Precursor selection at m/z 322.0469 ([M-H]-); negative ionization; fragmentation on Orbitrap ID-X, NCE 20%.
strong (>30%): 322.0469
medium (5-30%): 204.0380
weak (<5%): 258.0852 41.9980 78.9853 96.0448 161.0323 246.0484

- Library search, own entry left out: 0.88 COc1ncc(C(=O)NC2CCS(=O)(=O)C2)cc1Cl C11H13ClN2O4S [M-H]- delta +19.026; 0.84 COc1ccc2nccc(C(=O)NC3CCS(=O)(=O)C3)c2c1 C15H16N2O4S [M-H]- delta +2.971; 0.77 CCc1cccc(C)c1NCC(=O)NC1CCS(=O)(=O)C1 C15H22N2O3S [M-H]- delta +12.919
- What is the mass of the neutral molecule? 323.0551
- Which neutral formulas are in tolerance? C11H12F3N3O3S (-3.0 ppm), C10H10N7O4P (+3.1 ppm), C9H6F5N7O (-3.8 ppm), C8H14Cl2F3N5O (+4.4 ppm); 38 CHNOPSFCl formulas within 5 ppm
- Identify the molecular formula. C11H12F3N3O3S
- Peak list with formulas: 258.0852 C11H11F3N3O-; 78.9853 CH3O2S-; 41.9980 CNO-
- Telltale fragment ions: 41.9980 = cyanate
- Groups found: amide; sulfone; pyrimidine; trifluoromethyl
- Proposed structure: Cc1nc(C(=O)NC2CCS(=O)(=O)C2)cc(C(F)(F)F)n1
